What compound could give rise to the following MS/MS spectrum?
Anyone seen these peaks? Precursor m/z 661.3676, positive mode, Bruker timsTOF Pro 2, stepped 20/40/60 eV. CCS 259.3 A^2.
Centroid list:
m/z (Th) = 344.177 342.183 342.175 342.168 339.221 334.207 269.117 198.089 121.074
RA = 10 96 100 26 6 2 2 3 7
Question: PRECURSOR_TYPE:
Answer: [2M+Na]+
Question: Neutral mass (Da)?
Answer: 319.1896
Question: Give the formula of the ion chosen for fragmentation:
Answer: C34H50N6NaO6+
Question: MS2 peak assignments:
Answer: 198.089 C11H13NNaO+, 121.074 C5H10N2Na+
Question: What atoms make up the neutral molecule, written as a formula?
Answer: C17H25N3O3
Question: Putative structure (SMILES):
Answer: COc1ccccc1N1CCC(NC(=O)CN(C)C(C)=O)CC1
